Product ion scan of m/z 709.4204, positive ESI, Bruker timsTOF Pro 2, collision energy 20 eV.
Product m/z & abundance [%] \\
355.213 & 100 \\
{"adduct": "[2M+H]+", "formula": "C20H26N4O2", "precursor_ion": "C40H53N8O4+", "fragments": "355.213 C20H27N4O2+"}
